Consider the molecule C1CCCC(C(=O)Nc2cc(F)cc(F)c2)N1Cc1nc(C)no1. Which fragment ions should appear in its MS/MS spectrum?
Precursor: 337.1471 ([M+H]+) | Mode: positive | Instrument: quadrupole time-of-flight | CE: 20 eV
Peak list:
Small | 96.0817 225.1205
Medium | 84.0818 337.1478
Large | 180.1137 253.1153
Collision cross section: 181.7
